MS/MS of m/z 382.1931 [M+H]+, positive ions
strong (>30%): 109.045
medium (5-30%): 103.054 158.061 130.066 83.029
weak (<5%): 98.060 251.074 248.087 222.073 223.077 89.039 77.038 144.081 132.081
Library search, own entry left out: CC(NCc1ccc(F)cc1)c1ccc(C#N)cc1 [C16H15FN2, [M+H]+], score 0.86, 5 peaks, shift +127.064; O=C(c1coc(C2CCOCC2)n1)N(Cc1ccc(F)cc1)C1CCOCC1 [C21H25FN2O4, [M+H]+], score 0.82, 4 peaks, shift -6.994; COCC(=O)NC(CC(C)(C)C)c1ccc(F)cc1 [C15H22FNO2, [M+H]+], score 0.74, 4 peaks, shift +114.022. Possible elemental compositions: C23H28NO2P (+0.2 ppm), C22H24FN3O2 (+1.5 ppm), C10H27F3N7O3P (-1.8 ppm), C9H26F3N9O2S (-6.3 ppm), C10H21F6N9 (+9.0 ppm); 63 CHNOPSFCl formulas within 10 ppm. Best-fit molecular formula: C22H24FN3O2. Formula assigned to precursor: C22H25FN3O2+. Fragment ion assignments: 130.066 C9H8N+; 109.045 C7H6F+; 103.054 C8H7+. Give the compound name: N-({4-[(4-fluorophenyl)methyl]morpholin-2-yl}methyl)-6-methyl-1H-indole-2-carboxamide. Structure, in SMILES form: Cc1ccc2cc(C(=O)NCC3CN(Cc4ccc(F)cc4)CCO3)[nH]c2c1. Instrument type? Bruker timsTOF Pro 2. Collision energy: 60 eV. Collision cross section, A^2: 199.6.
